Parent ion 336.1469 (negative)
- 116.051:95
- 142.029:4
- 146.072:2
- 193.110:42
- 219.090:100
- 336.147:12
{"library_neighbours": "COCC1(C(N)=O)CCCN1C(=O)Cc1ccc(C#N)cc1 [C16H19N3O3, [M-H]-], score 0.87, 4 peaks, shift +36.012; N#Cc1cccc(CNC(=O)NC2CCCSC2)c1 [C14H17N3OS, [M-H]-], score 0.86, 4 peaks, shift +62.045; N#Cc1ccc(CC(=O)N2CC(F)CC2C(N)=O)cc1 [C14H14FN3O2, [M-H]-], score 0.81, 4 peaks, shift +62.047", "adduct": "[M-H]-", "formula": "C18H19N5O2", "smiles": "N#Cc1cccc(CC(=O)NC2CCOCC2Nc2ccncn2)c1", "instrument": "Bruker timsTOF Pro 2", "collision_energy": "20/40/60 eV combined", "ccs": "183.3"}
